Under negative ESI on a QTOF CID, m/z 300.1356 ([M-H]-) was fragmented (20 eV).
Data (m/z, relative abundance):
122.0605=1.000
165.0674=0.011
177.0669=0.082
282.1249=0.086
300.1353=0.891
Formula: C16H19N3O3
Fragments: 282.1249 C16H16N3O2-, 177.0669 C9H9N2O2-, 122.0605 C7H8NO-
Name: 4,6-dimethyl-2-oxo-N-[(4,5,6,7-tetrahydro-1,2-benzoxazol-3-yl)methyl]-1,2-dihydropyridine-3-carboxamide
Smiles: Cc1cc(C)c(C(=O)NCc2noc3c2CCCC3)c(=O)[nH]1
